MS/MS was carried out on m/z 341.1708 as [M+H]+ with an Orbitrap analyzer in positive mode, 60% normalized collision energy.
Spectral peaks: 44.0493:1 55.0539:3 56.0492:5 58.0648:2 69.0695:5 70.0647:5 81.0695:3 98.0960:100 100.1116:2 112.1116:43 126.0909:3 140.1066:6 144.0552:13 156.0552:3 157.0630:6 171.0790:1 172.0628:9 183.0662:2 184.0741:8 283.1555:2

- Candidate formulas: C22H22F2O (-1.0 ppm), C19H29ClOS (+2.2 ppm), C17H20N6O2 (-3.7 ppm), C14H29O7P (-4.6 ppm); 24 CHNOPSFCl formulas within 5 ppm
- What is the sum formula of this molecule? C17H20N6O2
- Note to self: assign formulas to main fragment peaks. 184.0741 C10H8N4+; 157.0630 C9H7N3+; 144.0552 C8H6N3+; 140.1066 C8H14NO+; 112.1116 C7H14N+; 98.0960 C6H12N+; 70.0647 C4H8N+; 56.0492 C3H6N+
- SMILES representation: CC1CCCN(C(=O)Cn2c(-c3nonc3N)nc3ccccc32)C1
- Identify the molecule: 4-{1-[2-(3-methylpiperidin-1-yl)-2-oxoethyl]-1H-benzimidazol-2-yl}-1,2,5-oxadiazol-3-amine
